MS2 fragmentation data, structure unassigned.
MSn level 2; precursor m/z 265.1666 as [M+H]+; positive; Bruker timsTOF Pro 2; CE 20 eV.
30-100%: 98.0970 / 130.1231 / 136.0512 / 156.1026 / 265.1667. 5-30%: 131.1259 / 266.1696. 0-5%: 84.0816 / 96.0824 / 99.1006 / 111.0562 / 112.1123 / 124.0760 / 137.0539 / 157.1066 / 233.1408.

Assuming [M+H]+, what neutral mass results? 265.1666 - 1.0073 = 264.1593 Da.
How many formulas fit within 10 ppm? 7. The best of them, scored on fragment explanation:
C10H21FN4O3 -1.7 ppm, 65%
C13H20N4O2 +2.6 ppm, 93%
C11H25N2O3P -3.6 ppm, 65%
C12H25ClN2O2 -4.3 ppm, 50%
C8H21ClN8 +5.9 ppm, 77%
The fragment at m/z 156.1026 argues against C8H21ClN8, since only C13H20N4O2 gives a fit, namely C8H14NO2+.
Fragment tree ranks C13H20N4O2 first (+2.6 ppm, RDBE 6).
Key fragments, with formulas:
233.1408 C12H17N4O+, loss of methanol (CH4O)
156.1026 C8H14NO2+, loss of C5H7N3
136.0512 C6H6N3O+, loss of C7H15NO
130.1231 C7H16NO+, loss of C6H5N3O
111.0562 C5H7N2O+, loss of C8H14N2O
98.0970 C6H12N+, loss of C7H9N3O2
Fragments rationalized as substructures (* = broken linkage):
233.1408 *C1(C)CCCN(C(=O)Nc2ccnnc2C)C1
156.1026 *C(=O)N1CCCC(C)(OC)C1
136.0512 *C(=O)Nc1ccnnc1C
130.1231 *N1CCCC(C)(OC)C1
The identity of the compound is COC1(C)CCCN(C(=O)Nc2ccnnc2C)C1, formula C13H20N4O2.
